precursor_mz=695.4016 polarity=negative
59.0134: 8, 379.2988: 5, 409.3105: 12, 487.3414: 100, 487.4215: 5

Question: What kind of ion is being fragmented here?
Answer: [M+HCOO]-
Question: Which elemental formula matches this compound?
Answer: C36H58O10
Question: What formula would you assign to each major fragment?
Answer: 487.3414 C30H47O5-; 409.3105 C28H41O2-; 379.2988 C27H39O-; 59.0134 C2H3O2-
Question: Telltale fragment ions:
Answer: 59.0134 = acetate or sugar cross-ring ion
Question: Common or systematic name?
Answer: Arjunglucoside II
Question: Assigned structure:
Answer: CC1(C)CCC2(C(=O)OC3OC(CO)C(O)C(O)C3O)CCC3(C)C(=CCC4C5(C)CC(O)C(O)C(C)(CO)C5CCC43C)C2C1
Question: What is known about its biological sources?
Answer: Combretum quadrangulare, Terminalia engleri, among others
Question: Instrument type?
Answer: Orbitrap ID-X
Question: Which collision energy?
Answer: NCE 60
